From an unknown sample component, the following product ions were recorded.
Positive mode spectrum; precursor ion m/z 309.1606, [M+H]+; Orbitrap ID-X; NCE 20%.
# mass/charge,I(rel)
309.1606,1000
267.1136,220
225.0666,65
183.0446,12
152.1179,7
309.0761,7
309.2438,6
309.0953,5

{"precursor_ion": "C12H21N8S+", "formula": "C12H20N8S", "groups": "thioether", "smiles": "CSc1ncn(-c2nc(NC(C)C)nc(NC(C)C)n2)n1", "name": "6-[3-(METHYLSULFANYL)-1H-1,2,4-TRIAZOL-1-YL]-N2,N4-BIS(PROPAN-2-YL)-1,3,5-TRIAZINE-2,4-DIAMINE"}
